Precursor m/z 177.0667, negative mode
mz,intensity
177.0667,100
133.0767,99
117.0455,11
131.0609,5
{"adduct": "[M-H]-", "neutral_mass": "178.0742", "formula": "C9H10N2O2", "precursor_ion": "C9H9N2O2-", "neutral_losses": "CO2 (carbon dioxide) to 133.0767, CH2O2 (formic acid (or H2O + CO)) to 131.0609", "rdbe": "6", "smiles": "O=C(O)C1CCc2ncncc2C1", "instrument": "Orbitrap ID-X", "collision_energy": "NCE 20%"}
